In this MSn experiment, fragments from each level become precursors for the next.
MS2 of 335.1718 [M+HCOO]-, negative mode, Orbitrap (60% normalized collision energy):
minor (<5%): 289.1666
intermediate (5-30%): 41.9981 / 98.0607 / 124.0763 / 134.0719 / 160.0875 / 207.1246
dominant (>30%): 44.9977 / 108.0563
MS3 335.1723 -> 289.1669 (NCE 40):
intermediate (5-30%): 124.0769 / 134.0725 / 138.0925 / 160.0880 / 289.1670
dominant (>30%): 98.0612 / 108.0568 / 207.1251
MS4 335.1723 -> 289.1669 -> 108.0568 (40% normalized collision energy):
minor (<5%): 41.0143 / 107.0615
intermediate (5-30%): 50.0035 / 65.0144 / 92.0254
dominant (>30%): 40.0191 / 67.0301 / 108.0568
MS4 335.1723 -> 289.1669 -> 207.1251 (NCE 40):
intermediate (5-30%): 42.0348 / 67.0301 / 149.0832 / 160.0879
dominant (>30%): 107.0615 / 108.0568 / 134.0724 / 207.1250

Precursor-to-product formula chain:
C16H23N4O4- -(CH2O2)-> C15H21N4O2- -(C10H15NO2)-> C5H6N3-
C16H23N4O4- -(CH2O2)-> C15H21N4O2- -(C5H6O)-> C10H15N4O-
Formula: C15H22N4O2
Smiles: Cc1nccc(NC2COCCC2NC(=O)C2CC2C)n1
Name: 2-methyl-N-[(3S,4S)-3-[(2-methylpyrimidin-4-yl)amino]oxan-4-yl]cyclopropane-1-carboxamide
